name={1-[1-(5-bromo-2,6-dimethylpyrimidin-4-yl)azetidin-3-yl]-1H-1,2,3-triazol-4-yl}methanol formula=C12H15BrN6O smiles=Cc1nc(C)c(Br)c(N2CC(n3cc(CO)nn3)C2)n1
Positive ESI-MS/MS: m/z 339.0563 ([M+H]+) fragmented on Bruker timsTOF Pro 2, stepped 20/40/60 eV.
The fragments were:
TALL [>30%]: 131.9446	160.0872	162.1030	201.9979	213.9989	339.0573. MEDIUM [5-30%]: 104.9337	108.0685	110.0606	135.0928	161.0951	185.9785	213.0031	225.0031	225.9980	228.0139	240.0132	241.0201	311.0506.
